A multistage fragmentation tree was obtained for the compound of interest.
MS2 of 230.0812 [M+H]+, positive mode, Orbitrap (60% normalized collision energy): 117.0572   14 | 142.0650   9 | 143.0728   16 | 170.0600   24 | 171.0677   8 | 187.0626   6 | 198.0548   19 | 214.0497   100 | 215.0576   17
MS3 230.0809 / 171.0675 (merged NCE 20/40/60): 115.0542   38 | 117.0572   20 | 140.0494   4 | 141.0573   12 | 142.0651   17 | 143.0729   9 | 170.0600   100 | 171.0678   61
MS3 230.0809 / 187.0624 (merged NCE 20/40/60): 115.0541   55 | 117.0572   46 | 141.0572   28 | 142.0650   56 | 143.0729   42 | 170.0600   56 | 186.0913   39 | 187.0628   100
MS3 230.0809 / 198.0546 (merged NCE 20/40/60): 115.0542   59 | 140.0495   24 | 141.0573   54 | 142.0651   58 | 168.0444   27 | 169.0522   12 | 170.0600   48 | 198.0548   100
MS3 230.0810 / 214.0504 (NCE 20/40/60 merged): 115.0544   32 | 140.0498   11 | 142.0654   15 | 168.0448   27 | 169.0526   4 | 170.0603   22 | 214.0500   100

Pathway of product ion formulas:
C13H12NO3+, minus C2H3O2 gives C11H9NO+
C13H12NO3+, minus C2H3O gives C11H9NO2+
C13H12NO3+, minus CH4O gives C12H8NO2+
C13H12NO3+, minus CH4 gives C12H8NO3+
Write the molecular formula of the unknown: C13H11NO3
Top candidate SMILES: COc1ccc(C(=O)O)cc1-c1ccccn1
